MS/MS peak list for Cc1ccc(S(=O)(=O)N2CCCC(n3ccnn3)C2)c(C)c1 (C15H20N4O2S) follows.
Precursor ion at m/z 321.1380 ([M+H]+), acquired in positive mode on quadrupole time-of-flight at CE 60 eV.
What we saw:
```text
(77.0393,38)
(79.0549,40)
(82.0655,2)
(103.0549,34)
(105.0706,100)
```
